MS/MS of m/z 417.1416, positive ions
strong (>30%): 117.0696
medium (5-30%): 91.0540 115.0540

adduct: [M+H]+
candidate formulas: C20H24N4O2S2 (+0.6 ppm), C11H24F4N4O6S (-2.3 ppm), C23H23F2O3P (-2.3 ppm); 96 CHNOPSFCl formulas within 5 ppm
formula: C20H24N4O2S2
fragments: 117.0696 C9H9+; 115.0540 C9H7+; 91.0540 C7H7+
diagnostic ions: 91.0540 = benzyl/tropylium
smiles: c1cc(NC(=S)N2CCN(CC=Cc3ccccc3)CC2)ccc1S(N)(=O)=O
instrument: Orbitrap ID-X
collision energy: NCE 60%
